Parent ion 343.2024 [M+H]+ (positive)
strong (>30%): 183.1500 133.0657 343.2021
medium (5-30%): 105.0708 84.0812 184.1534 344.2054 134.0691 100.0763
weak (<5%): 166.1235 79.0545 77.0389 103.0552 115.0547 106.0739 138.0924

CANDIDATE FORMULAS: C20H26N2O3 (+2.3 ppm), C15H27ClN6O (+4.8 ppm), C12H31ClN6OS (-5.1 ppm), C20H29ClF2 (+7.4 ppm), C13H31N2O6P (+9.2 ppm); 39 CHNOPSFCl formulas within 10 ppm
FORMULA: C20H26N2O3
RDBE: 9
GROUPS: amide; lactam; phenol; benzene ring; piperidine
NAME: 1'-(7-hydroxy-2,3-dihydro-1H-indene-1-carbonyl)-[1,4'-bipiperidin]-2-one
SMILES: C1CCCC(=O)N1C1CCN(C(=O)C2CCc3cccc(O)c32)CC1
INSTRUMENT: Bruker timsTOF Pro 2
COLLISION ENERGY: 20/40/60 eV combined
CCS: 179.9
